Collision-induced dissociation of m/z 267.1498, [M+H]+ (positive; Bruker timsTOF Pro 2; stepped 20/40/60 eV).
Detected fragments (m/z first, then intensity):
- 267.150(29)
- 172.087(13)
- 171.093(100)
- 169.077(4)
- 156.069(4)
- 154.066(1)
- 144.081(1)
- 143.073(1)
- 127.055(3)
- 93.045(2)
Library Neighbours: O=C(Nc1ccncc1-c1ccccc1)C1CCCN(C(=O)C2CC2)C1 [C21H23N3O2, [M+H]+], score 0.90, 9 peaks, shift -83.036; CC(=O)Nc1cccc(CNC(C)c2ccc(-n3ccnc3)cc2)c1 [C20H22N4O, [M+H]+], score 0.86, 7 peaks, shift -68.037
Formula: C17H18N2O
Precursor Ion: C17H19N2O+
Fragments: 171.093 C11H11N2+, 169.077 C11H9N2+, 156.069 C10H8N2+
Rdbe: 10
Smiles: C1(C)CC(C(=O)Nc2ccncc2-c2ccccc2)C1
